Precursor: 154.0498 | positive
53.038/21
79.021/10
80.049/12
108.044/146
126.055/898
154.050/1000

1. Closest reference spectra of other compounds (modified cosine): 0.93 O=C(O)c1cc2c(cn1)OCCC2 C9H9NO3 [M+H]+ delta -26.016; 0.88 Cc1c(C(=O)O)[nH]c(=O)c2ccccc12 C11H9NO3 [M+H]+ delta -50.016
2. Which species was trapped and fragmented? [M+H]+
3. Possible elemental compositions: C7H7NO3 (-0.5 ppm), C5H9F2NS (+1.0 ppm)
4. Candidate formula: C7H7NO3
5. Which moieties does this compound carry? carboxylic acid; pyridine
6. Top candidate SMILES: Cc1cc(C(=O)O)[nH]c(=O)c1
7. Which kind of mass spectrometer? Orbitrap ID-X
8. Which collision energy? NCE 20
